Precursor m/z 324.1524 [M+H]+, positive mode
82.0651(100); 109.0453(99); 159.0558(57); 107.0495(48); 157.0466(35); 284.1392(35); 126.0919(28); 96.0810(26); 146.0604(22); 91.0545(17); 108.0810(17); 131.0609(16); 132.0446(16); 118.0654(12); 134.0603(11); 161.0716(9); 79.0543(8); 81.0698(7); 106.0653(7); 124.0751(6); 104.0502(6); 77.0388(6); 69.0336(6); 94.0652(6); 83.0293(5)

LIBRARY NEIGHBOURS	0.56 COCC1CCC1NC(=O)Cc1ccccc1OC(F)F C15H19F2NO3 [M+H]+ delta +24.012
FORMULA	C16H19F2N3O2
FRAGMENTS	284.1392 C16H18N3O2+; 159.0558 C9H7N2O+; 157.0466 C8H7F2O+; 146.0604 C9H8NO+; 109.0453 C7H6F+; 107.0495 C7H7O+; 96.0810 C6H10N+; 82.0651 C5H8N+
SMILES	CC1CNCC1Cc1nc(Cc2ccccc2OC(F)F)no1
INSTRUMENT	Bruker timsTOF Pro 2
COLLISION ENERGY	40 eV
CCS	167.5
